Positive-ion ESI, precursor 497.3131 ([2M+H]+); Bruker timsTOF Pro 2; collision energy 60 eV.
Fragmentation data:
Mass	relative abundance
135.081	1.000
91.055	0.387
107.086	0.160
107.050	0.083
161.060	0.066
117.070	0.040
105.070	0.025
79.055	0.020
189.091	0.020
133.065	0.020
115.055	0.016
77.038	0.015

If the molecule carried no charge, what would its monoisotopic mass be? 248.1525. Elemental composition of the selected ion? C28H41N4O4+. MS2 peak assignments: 161.060 C10H9O2+; 135.081 C9H11O+; 107.086 C8H11+; 107.050 C7H7O+; 91.055 C7H7+. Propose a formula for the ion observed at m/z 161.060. C10H9O2+. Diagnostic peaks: 91.055 = benzyl/tropylium. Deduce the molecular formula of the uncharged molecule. C14H20N2O2. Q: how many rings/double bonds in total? 6. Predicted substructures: amide; secondary amine; benzene ring. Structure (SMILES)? CCOc1ccccc1CN(C)C(=O)C1CNC1.
